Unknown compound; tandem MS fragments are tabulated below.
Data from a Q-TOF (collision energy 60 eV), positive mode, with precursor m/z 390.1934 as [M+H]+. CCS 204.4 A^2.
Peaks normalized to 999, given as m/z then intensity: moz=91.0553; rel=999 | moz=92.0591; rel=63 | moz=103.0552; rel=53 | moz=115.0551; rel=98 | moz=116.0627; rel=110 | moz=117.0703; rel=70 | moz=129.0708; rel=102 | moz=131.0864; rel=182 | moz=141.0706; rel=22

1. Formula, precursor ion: C22H24N5O2+
2. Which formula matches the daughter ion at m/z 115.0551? C9H7+
3. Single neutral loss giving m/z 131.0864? C12H13N5O2
4. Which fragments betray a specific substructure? 91.0553 = benzyl/tropylium
5. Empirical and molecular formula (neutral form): C22H23N5O2
6. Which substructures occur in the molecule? amide; benzene ring
7. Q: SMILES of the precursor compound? O=C(Cn1cnc(NC(=O)C2(Cc3ccccc3)CC2)n1)NCc1ccccc1
